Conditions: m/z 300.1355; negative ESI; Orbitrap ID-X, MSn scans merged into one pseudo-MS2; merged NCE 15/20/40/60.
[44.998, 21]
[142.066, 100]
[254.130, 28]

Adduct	[M+HCOO]-
Formula	C15H17N3O
Fragments	254.130 C15H16N3O-, 142.066 C10H8N-
Smiles	O=C(Nc1cccc2ccccc12)NC1CCNC1
